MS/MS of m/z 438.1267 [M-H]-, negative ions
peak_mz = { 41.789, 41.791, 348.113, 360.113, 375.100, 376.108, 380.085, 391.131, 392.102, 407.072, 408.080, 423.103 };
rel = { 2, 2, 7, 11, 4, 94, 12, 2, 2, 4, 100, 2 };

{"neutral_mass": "439.1354", "formula": "C26H21N3O2S", "groups": "methoxy, benzene ring, pyridine, imidazole", "smiles": "COc1ccc2cc(-c3nc(-c4ccc([S+](C)[O-])cc4)[nH]c3-c3ccncc3)ccc2c1", "instrument": "Orbitrap ID-X", "collision_energy": "NCE 60"}
